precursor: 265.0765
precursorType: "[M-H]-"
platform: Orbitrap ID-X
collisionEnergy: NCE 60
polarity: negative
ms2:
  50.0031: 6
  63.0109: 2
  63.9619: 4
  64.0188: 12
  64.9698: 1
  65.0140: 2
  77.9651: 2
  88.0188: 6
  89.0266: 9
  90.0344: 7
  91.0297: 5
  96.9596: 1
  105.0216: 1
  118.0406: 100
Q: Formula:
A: C11H14N4O2S
Q: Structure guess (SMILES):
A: CCC1CC1NS(=O)(=O)c1cnn2ncccc12
